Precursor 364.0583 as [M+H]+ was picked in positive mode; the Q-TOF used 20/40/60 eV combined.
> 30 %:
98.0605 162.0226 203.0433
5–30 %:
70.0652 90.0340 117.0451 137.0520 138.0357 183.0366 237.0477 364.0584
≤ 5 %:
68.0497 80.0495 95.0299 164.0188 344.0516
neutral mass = 363.0501
precursor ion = C13H13F3N3O4S+
formula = C13H12F3N3O4S
rdbe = 8
groups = sulfonamide, benzene ring, trifluoromethyl
smiles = CN1CCC(c2nc(-c3ccccc3OC(F)(F)F)no2)S1(=O)=O
